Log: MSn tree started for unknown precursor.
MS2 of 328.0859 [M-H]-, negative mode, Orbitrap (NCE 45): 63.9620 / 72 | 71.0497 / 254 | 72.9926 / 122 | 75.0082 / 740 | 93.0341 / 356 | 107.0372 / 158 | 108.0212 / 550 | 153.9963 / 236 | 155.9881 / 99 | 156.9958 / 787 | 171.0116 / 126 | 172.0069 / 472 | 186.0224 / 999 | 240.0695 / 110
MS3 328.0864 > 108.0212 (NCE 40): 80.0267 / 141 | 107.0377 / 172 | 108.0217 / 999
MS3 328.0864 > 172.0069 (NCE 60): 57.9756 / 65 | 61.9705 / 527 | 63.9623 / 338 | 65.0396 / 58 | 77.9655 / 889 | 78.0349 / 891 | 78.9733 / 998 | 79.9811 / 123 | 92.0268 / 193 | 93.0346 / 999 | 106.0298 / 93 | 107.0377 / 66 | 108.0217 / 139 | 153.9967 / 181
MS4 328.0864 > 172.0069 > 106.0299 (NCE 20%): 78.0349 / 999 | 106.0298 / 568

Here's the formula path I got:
C14H18NO6S- -(C8H12O3)-> C6H6NO3S- -(H2O2S)-> C6H4NO-
- Formula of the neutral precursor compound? C14H19NO6S
- Canonical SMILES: O(C)c1ccccc1S(=O)(=O)N1CCC(OCC(=O)O)CC1
